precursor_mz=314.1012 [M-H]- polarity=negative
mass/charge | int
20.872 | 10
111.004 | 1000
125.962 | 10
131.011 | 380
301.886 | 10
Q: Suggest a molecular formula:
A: C15H16F3NO3
Q: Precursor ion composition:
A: C15H15F3NO3-
Q: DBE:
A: 7
Q: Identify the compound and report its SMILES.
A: O=C(O)CC1CCCN(C(=O)c2cc(F)c(F)c(F)c2)CC1
Q: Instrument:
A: Bruker timsTOF Pro 2
Q: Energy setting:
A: 60 eV
Q: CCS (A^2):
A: 190.6
